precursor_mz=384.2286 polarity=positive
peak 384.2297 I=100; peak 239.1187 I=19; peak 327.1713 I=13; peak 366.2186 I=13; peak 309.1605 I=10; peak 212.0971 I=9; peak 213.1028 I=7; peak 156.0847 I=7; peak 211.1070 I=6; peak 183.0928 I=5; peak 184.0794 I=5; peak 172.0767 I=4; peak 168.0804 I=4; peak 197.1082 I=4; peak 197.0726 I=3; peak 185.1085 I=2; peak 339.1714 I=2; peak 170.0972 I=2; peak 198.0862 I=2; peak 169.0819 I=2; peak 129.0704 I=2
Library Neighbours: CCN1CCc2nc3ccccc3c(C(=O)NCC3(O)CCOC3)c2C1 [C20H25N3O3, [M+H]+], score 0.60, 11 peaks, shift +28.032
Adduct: [M+H]+
Formula: C22H29N3O3
Fragments: 366.2186 C22H28N3O2+; 327.1713 C19H23N2O3+; 239.1187 C15H15N2O+
Smiles: CCN1CCc2nc3ccccc3c(C(=O)N(C)CC3(O)CCOCC3)c2C1
Instrument: Bruker timsTOF Pro 2
Collision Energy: stepped 20/40/60 eV
Ccs: 195.2
